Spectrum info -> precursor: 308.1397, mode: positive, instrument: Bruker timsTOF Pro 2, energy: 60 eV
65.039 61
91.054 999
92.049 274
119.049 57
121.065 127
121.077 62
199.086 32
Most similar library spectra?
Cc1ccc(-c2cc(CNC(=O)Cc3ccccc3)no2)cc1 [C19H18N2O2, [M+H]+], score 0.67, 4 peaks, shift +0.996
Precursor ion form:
[M+H]+
Q: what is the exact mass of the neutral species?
307.1321
Formula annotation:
C18H17N3O2
Ion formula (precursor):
C18H18N3O2+
Peak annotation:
121.065 C8H9O+, 92.049 C6H6N+, 91.054 C7H7+
Give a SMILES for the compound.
c1ccc2c(c1)CC(C(=O)N(CCC#N)Cc1ccccn1)O2
